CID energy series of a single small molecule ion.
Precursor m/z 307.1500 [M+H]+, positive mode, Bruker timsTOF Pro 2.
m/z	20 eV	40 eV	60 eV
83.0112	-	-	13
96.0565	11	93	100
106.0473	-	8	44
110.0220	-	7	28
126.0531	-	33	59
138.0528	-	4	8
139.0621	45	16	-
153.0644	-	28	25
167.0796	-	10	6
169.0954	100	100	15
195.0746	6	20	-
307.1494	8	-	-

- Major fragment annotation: 195.0746 C7H10F3N2O+; 169.0954 C6H12F3N2+; 153.0644 C5H8F3N2+; 139.0621 C5H7N4O+; 126.0531 C4H7F3N+; 110.0220 C3H3F3N+; 106.0473 C4H6F2N+; 83.0112 C2H2F3+
- What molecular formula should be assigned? C11H17F3N6O
- Enter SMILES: Cn1cnc(CNC(=O)N2CCN(CC(F)(F)F)CC2)n1
